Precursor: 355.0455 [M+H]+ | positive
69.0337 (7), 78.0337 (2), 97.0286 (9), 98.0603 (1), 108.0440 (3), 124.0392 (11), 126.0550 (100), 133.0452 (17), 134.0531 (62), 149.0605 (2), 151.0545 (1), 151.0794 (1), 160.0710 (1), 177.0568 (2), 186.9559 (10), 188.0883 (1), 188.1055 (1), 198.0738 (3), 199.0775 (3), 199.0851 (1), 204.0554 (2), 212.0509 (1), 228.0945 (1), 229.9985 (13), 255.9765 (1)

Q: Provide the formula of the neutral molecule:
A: C15H16BrFN2O2
Q: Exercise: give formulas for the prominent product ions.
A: 134.0531 C9H7F+; 133.0452 C9H6F+; 126.0550 C6H8NO2+
Q: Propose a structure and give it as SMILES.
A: CNC(=O)C1(C(=O)NC2CC2c2ccc(Br)c(F)c2)CC1
Q: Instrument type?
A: Bruker timsTOF Pro 2
Q: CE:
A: 40 eV
Q: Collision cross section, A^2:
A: 182.7
